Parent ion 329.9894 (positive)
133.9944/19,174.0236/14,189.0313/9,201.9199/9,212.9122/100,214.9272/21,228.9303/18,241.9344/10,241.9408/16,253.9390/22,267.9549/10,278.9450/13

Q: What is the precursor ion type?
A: [M+H]+
Q: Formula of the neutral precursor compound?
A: C11H12BrN3O2S
Q: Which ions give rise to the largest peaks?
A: 253.9390 C8H5BrN3S+; 241.9408 C7H5BrN3S+; 214.9272 C6H4BrN2S+; 212.9122 C6H2BrN2S+; 133.9944 C6H2N2S+
Q: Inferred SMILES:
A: c12nc(N3CC(O)CC3CO)ncc1scc2Br
Q: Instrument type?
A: Bruker timsTOF Pro 2
Q: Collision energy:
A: 60 eV
Q: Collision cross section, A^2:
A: 239.6
